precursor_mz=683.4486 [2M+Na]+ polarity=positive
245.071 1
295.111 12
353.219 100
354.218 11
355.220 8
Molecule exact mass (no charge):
330.2307
Which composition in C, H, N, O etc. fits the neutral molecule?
C20H30N2O2
Compound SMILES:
Cc1cc(C)c(CCNC(=O)N2CCC(O)CC23CCC3)c(C)c1
MS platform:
Bruker timsTOF Pro 2
CE:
20 eV
CCS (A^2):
247.2
